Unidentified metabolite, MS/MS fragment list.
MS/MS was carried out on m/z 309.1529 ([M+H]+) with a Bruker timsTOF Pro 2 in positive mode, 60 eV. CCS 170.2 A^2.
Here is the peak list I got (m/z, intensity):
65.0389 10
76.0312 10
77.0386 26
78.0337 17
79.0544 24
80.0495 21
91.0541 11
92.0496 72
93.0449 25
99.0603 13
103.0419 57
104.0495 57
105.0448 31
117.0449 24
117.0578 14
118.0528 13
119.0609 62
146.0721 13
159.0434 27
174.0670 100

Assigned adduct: [M+H]+. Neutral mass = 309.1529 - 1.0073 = 308.1456 Da.
27 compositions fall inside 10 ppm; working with C15H18F2N4O (+2.5 ppm; RDBE 8).
Fragments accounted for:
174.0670 C9H8N3O+, loss of C6H11F2N
159.0434 C8H5N3O+, loss of C7H14F2N
117.0449 C7H5N2+, loss of C8H14F2N2O
93.0449 C5H5N2+, loss of C10H14F2N2O
92.0496 C6H6N+, loss of C9H13F2N3O
79.0544 C6H7+, loss of C9H12F2N4O
77.0386 C6H5+, loss of C9H14F2N4O
Output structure Cn1ncc(C(=O)NC2CCC(F)(F)CC2)c1-n1cccc1, formula C15H18F2N4O.
